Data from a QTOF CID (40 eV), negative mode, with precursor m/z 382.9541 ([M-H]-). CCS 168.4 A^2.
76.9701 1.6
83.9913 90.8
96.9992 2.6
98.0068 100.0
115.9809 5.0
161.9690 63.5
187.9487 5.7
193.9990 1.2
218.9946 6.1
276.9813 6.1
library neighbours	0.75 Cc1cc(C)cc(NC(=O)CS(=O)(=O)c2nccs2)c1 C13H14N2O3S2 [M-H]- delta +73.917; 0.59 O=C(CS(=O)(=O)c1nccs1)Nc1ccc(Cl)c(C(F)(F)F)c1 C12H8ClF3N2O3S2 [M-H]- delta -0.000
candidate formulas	C12H8ClF3N2O3S2 (-0.8 ppm), C7H9Cl2F3N6OS2 (+1.4 ppm), C14H6ClFN2O6S (-1.4 ppm); 161 CHNOPSFCl formulas within 10 ppm
formula	C12H8ClF3N2O3S2
precursor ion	C12H7ClF3N2O3S2-
smiles	O=C(CS(=O)(=O)c1nccs1)Nc1c(Cl)cccc1C(F)(F)F
